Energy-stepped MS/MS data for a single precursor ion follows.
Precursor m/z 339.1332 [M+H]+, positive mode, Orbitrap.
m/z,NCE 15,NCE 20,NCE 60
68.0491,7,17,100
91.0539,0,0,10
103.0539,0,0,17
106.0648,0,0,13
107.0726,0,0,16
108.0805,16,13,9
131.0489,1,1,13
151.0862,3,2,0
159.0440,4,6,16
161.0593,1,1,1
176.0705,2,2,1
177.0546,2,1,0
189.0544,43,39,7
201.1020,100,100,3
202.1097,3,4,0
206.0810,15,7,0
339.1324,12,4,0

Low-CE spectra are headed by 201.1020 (C12H13N2O+); high-CE spectra are headed by 68.0491 (C4H6N+).
What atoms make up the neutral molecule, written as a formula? C19H18N2O4
Which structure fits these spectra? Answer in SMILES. Cc1ccccc1NC(=O)NCC#CCOc1ccc2c(c1)OCO2
